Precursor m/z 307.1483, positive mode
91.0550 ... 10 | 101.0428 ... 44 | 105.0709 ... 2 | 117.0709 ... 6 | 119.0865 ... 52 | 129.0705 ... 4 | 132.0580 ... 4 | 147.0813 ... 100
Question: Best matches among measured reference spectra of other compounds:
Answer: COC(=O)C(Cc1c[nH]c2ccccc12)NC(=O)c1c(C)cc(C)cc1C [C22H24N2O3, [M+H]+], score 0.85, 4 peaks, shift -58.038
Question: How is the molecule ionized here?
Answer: [M+H]+
Question: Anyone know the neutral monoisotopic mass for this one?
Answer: 306.1402
Question: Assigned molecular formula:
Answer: C16H22N2O2S
Question: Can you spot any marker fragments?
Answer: 91.0550 = benzyl/tropylium
Question: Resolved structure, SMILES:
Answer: Cc1cccc2c1OCCC2NC(=O)NCC1CCCS1
Question: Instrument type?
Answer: Bruker timsTOF Pro 2
Question: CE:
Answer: 40 eV
Question: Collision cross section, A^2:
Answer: 170.1
